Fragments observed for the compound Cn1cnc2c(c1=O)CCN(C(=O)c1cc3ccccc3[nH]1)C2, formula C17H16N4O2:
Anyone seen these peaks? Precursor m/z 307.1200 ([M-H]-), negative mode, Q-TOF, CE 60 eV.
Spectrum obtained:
Intense (30-100%): 115.0429 [C8H5N-],116.0503 [C8H6N-] | Moderate (5-30%): 148.0526 [C7H6N3O-],173.0727 [C10H9N2O-],220.0874
Collision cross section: 179.0
